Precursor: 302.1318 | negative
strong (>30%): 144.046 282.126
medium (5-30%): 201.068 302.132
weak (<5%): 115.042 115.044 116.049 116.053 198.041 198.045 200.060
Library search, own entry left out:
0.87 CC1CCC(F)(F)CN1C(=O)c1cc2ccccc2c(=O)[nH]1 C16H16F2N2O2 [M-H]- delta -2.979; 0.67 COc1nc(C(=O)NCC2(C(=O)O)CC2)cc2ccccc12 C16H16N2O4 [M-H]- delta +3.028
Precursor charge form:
[M-H]-
Formula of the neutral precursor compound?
C16H18FN3O2
In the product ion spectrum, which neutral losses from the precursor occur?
FH (hydrogen fluoride) to 282.126
Contained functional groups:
amide; secondary amine; benzene ring; pyridine; pyrrolidine
What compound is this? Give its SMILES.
CNCC1CC(F)CN1C(=O)c1cc2ccccc2c(=O)[nH]1
Which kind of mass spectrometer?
Bruker timsTOF Pro 2
Which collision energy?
20/40/60 eV combined
CCS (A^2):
169.3
